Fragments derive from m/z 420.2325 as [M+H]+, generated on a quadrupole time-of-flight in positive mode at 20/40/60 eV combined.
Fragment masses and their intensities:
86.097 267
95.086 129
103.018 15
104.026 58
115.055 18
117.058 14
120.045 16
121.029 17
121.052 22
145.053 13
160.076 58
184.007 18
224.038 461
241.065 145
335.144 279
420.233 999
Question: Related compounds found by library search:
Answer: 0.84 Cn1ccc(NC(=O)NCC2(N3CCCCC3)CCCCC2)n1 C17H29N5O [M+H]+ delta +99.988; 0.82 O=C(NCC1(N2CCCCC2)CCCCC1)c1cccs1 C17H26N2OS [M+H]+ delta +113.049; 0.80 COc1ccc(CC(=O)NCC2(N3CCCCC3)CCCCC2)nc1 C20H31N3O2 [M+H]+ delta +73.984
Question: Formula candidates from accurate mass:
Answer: C18H32F2N5O2P (-2.3 ppm), C22H33N3O3S (+2.3 ppm), C24H34ClNO3 (+6.0 ppm); 79 CHNOPSFCl formulas within 10 ppm
Question: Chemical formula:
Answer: C22H33N3O3S
Question: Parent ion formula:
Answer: C22H34N3O3S+
Question: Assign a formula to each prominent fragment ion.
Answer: 335.144 C17H23N2O3S+, 224.038 C10H10NO3S+, 86.097 C5H12N+
Question: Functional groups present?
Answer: amide, tertiary amine, sulfonamide, benzene ring, piperidine
Question: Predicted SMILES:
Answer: O=C(NCC1(N2CCCCC2)CCCCC1)c1ccc(S(=O)(=O)NC2CC2)cc1
